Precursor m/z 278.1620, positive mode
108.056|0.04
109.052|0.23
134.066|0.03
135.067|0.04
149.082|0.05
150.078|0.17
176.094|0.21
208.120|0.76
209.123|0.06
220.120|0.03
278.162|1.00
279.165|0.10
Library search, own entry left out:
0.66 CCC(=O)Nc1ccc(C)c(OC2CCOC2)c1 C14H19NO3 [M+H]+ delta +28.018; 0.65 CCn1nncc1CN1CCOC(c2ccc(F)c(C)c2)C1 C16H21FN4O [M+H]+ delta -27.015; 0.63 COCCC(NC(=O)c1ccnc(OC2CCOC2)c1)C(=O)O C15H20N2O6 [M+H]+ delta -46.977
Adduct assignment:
[M+H]+
Formula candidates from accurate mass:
C10H20FN5O3 (-1.1 ppm), C13H19N5O2 (+3.1 ppm), C13H27NOS2 (+4.8 ppm); 9 CHNOPSFCl formulas within 10 ppm
Deduce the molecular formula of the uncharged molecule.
C13H19N5O2
Proposed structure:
COCCN(c1cc(C)nc2ncnn12)C1CCOC1
Which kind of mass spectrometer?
Bruker timsTOF Pro 2
Energy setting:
stepped 20/40/60 eV
CCS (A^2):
161.9
